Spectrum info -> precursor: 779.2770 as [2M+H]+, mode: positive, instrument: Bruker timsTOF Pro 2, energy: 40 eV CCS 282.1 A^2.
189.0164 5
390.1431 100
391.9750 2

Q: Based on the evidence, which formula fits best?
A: C20H18F3N3O2
